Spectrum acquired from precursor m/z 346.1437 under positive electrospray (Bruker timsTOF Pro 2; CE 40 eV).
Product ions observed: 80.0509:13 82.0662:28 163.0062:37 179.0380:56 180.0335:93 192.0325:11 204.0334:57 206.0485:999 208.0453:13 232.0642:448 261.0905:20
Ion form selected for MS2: [M+H]+
Formula: C17H20ClN5O
Which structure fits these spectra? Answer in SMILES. O=C(CN1CCN(c2ccc3cc(Cl)cnc3n2)CC1)NC1CC1
